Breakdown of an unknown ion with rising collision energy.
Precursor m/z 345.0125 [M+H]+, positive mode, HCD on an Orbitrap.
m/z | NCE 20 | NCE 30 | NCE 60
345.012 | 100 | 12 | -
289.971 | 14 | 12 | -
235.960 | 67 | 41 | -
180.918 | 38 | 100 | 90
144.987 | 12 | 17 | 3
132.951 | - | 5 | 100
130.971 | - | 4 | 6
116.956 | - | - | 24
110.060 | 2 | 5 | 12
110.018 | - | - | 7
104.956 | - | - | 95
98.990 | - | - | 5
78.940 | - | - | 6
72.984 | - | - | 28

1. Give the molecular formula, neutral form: C13H13ClN2O3S2
2. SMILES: Cc1cc(OC2CN(S(=O)(=O)c3ccc(Cl)s3)C2)ccn1
